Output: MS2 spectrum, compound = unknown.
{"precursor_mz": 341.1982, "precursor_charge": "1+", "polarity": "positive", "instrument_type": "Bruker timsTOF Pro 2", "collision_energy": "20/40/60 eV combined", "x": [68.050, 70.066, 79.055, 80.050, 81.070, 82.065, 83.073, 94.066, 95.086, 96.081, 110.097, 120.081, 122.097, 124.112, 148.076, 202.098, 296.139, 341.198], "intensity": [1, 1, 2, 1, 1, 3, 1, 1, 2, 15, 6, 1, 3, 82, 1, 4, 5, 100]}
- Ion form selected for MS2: [M+H]+
- Molecular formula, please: C19H24N4O2
- Proposed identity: 3-(5-{1-azabicyclo[3.3.1]nonan-5-yl}-1,2,4-oxadiazol-3-yl)-N,N-dimethylbenzamide
- Structure, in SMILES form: CN(C)C(=O)c1cccc(-c2noc(C34CCCN(CCC3)C4)n2)c1
